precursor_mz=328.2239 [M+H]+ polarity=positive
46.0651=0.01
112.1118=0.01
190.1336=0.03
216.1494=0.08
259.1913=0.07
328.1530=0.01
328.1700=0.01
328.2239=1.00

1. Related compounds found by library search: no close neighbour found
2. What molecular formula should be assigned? C17H25N7
3. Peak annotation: 259.1913 C15H23N4+; 216.1494 C13H18N3+
4. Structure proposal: Cc1nc(C2CC2)nc(N2CCN(CCn3ccnn3)CC2)c1C
5. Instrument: Orbitrap ID-X
6. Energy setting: 20% (normalized)
